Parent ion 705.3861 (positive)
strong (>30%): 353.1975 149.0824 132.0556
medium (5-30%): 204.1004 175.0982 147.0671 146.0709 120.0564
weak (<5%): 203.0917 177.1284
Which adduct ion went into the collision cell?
[2M+H]+
Neutral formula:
C20H24N4O2
Assign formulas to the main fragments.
353.1975 C20H25N4O2+, 203.0917 C10H11N4O+, 177.1284 C12H17O+, 175.0982 C9H11N4+, 149.0824 C7H9N4+, 147.0671 C7H7N4+, 132.0556 C7H6N3+, 120.0564 C6H6N3+
Putative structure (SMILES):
CC(Oc1cccc(C(C)(C)C)c1)C(=O)NCc1nnc2ccccn12
Instrument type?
Bruker timsTOF Pro 2
Energy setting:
60 eV
Collision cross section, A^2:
264.1
